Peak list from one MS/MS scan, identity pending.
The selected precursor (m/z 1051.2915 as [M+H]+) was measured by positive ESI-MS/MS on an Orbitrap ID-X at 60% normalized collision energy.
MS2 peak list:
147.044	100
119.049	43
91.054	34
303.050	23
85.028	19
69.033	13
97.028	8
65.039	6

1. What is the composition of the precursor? C47H55O27+
2. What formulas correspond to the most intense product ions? 303.050 C15H11O7+, 147.044 C9H7O2+, 119.049 C8H7O+, 97.028 C5H5O2+, 91.054 C7H7+, 85.028 C4H5O2+, 69.033 C4H5O+, 65.039 C5H5+
3. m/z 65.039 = C5H5+
4. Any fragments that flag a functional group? 147.044 = coumaroyl acylium, 91.054 = benzyl/tropylium
5. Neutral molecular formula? C47H54O27
6. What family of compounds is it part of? Flavonoids / Flavonoid glycosides
7. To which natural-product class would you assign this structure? Shikimates and Phenylpropanoids; Flavonoids; Flavonols
8. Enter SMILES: c1cc(C=CC(=O)OC2C(Oc3c(-c4ccc(O)c(O)c4)oc4cc(O)cc(O)c4c3=O)OC(COC3OC(C)C(O)C(OC4OC(CO)C(O)C(O)C4O)C3O)C(O)C2OC2OCC(O)C(O)C2O)ccc1O
9. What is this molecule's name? Camelliquercetiside A
10. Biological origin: Camellia sinensis
